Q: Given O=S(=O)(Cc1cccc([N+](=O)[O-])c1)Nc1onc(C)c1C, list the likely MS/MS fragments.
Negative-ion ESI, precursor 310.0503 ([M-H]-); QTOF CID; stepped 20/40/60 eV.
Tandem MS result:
**LARGE (> 30 %)** 310.0507 [C12H12N3O5S-] 283.0391
**MEDIUM (5–30 %)** 215.0128 [C7H7N2O4S-] 110.0482 [C5H6N2O-] 136.0404 [C7H6NO2-]
**SMALL (≤ 5 %)** 231.0773 295.0257 [C11H9N3O5S-] 109.0404 [C5H5N2O-]
